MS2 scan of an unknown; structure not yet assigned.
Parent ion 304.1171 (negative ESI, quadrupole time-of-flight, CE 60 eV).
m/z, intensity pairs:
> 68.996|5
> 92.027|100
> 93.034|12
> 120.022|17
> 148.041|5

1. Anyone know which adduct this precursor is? [M-H]-
2. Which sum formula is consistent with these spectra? C14H18F3NO3
3. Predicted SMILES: CC(C)(C)Oc1ccc(C(=O)NCC(O)C(F)(F)F)cc1
